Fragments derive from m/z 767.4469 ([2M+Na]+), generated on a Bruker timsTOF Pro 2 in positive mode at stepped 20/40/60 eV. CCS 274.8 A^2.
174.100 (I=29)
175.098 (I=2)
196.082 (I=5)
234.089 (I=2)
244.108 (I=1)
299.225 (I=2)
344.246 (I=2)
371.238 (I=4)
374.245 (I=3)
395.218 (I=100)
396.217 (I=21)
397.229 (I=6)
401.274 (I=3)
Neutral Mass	372.2274
Formula	C19H28N6O2
Precursor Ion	C38H56N12NaO4+
Smiles	C1CCCCC1c1noc(C(C)NC(=O)N2CCCC(c3ncc[nH]3)C2)n1
